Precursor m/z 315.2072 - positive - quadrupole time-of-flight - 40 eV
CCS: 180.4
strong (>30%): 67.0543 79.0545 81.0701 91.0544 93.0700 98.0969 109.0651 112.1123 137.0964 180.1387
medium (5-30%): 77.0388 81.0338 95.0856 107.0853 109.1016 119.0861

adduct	[M+H]+
neutral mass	314.1994
precursor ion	C19H27N2O2+
formula	C19H26N2O2
groups	amide, secondary amine, benzene ring
smiles	CC(CC(=O)Nc1ccccc1)NC1C2CCOC2C12CCC2
